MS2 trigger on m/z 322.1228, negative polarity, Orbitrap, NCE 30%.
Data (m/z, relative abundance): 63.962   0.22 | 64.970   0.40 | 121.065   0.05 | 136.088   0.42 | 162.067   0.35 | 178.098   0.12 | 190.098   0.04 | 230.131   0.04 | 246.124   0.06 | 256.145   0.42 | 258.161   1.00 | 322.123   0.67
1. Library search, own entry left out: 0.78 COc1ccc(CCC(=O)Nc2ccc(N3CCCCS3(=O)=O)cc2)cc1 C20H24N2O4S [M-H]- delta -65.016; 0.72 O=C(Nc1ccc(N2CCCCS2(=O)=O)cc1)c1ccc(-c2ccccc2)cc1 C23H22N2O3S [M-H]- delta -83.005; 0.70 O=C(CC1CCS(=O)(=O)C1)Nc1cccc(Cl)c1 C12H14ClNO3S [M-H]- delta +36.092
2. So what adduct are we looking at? [M-H]-
3. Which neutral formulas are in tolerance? C15H21N3O3S (-0.9 ppm), C9H22N7O2PS (+2.3 ppm), C15H19ClFN5 (-3.8 ppm); 19 CHNOPSFCl formulas within 5 ppm
4. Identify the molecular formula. C15H21N3O3S
5. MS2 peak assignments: 258.161 C15H20N3O-; 256.145 C15H18N3O-; 162.067 C8H8N3O-; 136.088 C7H10N3-; 64.970 HO2S-
6. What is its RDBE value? 7
7. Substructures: amide; sulfone; pyrazole
8. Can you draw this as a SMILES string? Cc1c(NC(=O)C2CC23CCS(=O)(=O)CC3)n[nH]c1C1CC1
